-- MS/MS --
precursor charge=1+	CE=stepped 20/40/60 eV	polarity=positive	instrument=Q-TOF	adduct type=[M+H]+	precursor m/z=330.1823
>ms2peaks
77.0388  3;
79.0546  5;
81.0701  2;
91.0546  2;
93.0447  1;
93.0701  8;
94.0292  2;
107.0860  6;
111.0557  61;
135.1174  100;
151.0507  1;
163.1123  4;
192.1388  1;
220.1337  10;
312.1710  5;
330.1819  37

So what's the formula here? C18H23N3O3. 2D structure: O=C(CNC(=O)C12CC3CC(CC(C3)C1)C2)Nc1ncccc1O.
